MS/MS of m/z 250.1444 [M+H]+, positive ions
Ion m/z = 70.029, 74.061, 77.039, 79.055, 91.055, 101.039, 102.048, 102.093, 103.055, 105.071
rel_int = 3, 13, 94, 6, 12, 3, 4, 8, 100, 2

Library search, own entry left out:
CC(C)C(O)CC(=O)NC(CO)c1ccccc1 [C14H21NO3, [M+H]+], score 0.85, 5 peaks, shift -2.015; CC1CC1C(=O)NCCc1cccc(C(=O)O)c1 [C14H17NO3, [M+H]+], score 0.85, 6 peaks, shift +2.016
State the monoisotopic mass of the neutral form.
249.1365
Formula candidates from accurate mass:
C7H19N7OS (-0.2 ppm), C11H20FNO4 (-2.1 ppm), C14H19NO3 (+2.5 ppm), C7H16FN7O2 (+8.7 ppm); 8 CHNOPSFCl formulas within 10 ppm
State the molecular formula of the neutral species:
C14H19NO3
Formula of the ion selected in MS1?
C14H20NO3+
Q: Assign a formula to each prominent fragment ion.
103.055 C8H7+; 102.093 C5H12NO+; 91.055 C7H7+; 77.039 C6H5+; 74.061 C3H8NO+
Any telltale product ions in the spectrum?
91.055 = benzyl/tropylium; 77.039 = phenyl
Annotated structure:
O=C(C(O)Cc1ccccc1)N1CCCOCC1
Which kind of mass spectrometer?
Bruker timsTOF Pro 2
Energy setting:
60 eV
Collision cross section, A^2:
155.9
